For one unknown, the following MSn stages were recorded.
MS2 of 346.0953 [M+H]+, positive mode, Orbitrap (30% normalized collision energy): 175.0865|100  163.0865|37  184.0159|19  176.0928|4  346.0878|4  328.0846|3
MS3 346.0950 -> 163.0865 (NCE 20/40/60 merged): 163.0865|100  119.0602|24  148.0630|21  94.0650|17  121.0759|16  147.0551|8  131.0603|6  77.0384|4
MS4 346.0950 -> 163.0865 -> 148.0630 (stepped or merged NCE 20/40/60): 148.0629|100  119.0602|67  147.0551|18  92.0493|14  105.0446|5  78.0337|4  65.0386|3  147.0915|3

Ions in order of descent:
C17H17ClN3O3+ -(C8H6ClNO2)-> C9H11N2O+ -(CH3)-> C8H8N2O+
- Suggest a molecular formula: C17H16ClN3O3
- SMILES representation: Cn1c(=O)n(C)c2cc(CNc3ccc(Cl)c(C(=O)O)c3)ccc21
